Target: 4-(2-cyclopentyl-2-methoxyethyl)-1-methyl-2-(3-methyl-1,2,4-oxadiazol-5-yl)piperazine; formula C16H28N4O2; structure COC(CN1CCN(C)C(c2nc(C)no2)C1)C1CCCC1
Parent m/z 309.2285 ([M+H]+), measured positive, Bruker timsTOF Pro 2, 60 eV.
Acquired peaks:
193.1712;7 "C12H21N2+"
150.1287;3 "C10H16N+"
124.1001;65 "C7H12N2+"
123.0923;21 "C7H11N2+"
111.0919;10 "C6H11N2+"
109.0766;16 "C6H9N2+"
98.0844;100 "C5H10N2+"
97.0766;49 "C5H9N2+"
95.0854;8 "C7H11+"
83.0610;26 "C4H7N2+"
82.0660;11 "C5H8N+"
82.0531;6 "C4H6N2+"
81.0580;3 "C5H7N+"
80.0503;3 "C5H6N+"
70.0658;6 "C4H8N+"
68.0497;3 "C4H6N+"
CCS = 173.7
